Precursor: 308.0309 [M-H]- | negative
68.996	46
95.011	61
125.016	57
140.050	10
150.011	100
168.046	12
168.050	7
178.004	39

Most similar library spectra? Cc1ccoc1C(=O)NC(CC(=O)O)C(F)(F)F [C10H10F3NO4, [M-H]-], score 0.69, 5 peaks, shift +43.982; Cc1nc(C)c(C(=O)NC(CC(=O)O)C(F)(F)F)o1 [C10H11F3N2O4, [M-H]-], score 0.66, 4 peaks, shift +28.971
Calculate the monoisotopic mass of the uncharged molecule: 309.0380
Which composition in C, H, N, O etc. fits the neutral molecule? C12H11ClF3NO3
Tentative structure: Cc1cc(Cl)ccc1C(=O)NC(CC(=O)O)C(F)(F)F
Which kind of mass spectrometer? Bruker timsTOF Pro 2
CE: 60 eV
Collision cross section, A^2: 162.4
